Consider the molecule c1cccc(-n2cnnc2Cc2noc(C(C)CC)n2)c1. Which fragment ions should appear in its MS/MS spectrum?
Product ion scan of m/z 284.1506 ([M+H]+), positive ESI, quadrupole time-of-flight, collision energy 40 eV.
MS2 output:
**> 30 %** 146.072 [C8H8N3+]	156.056 [C9H6N3+]	173.082	200.094 [C10H10N5+]	210.078 [C11H8N5+]
**5–30 %** 77.039 [C6H5+]	104.050	129.046 [C8H5N2+]	131.061	158.072 [C9H8N3+]	183.067	185.083
Ion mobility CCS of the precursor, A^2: 171.0
